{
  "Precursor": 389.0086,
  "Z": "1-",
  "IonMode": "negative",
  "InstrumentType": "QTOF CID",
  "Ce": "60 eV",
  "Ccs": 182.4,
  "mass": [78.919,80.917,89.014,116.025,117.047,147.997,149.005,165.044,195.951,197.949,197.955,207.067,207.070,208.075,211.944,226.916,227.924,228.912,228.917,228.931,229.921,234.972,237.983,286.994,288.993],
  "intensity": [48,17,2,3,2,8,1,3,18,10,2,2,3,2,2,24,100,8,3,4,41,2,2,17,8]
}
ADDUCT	[M-H]-
NEUTRAL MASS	390.0150
PRECURSOR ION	C16H14BrN4OS-
FORMULA	C16H15BrN4OS
SMILES	CCC(Sc1nc2cc(Br)cnc2[nH]1)C(=O)Nc1ccccc1
